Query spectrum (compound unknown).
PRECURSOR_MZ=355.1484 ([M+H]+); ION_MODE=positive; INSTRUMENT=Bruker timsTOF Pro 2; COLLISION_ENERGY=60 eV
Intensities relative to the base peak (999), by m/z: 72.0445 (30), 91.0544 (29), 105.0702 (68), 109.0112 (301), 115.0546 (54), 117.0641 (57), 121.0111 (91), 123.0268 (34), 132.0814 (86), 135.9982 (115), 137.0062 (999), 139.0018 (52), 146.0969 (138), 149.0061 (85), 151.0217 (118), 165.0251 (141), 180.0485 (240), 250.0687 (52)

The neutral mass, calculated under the [M+H]+ assumption, is 355.1484 - 1.0073 = 354.1411 Da.
Exam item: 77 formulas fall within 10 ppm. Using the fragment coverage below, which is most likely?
C17H23FN2O3S -0.6 ppm, 96%
C20H22N2O2S +2.6 ppm, 94%
C10H20F2N8O2S +3.7 ppm, 93%
Result: C20H22N2O2S (+2.6 ppm, RDBE 11). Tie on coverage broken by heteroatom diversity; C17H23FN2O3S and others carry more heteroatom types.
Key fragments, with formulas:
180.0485 C9H10NOS+, loss of C11H13NO
165.0251 C8H7NOS+, loss of C12H16NO
151.0217 C8H7OS+, loss of C12H16N2O
137.0062 C7H5OS+, loss of C13H18N2O
135.9982 C7H4OS+, loss of C13H19N2O
121.0111 C7H5S+, loss of C13H18N2O2
109.0112 C6H5S+, loss of C14H18N2O2
Cleavage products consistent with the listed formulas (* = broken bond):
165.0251 *CSc1ccccc1C(=O)N*
137.0062 *Sc1ccccc1C(*)=O
135.9982 *Sc1ccccc1C(*)=O
121.0111 *CSc1ccccc1*
The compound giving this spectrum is N-(2,3-dihydro-1H-inden-5-yl)-2-{[(dimethylcarbamoyl)methyl]sulfanyl}benzamide, C20H22N2O2S, SMILES C1CCc2cc(NC(=O)c3ccccc3SCC(=O)N(C)C)ccc21.
